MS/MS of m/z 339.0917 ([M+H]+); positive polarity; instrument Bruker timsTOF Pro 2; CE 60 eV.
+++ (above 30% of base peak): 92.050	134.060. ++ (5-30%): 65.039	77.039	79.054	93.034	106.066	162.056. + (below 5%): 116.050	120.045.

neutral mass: 338.0837
precursor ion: C17H15N4O2S+
fragments: 162.056 C9H8NO2+, 134.060 C8H8NO+, 106.066 C7H8N+, 92.050 C6H6N+, 79.054 C6H7+, 77.039 C6H5+
diagnostic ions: 77.039 = phenyl
formula: C17H14N4O2S
rdbe: 13
groups: amide, benzene ring
smiles: CC(=O)Nc1cccc(C(=O)Nc2nc(-c3ccccc3)ns2)c1
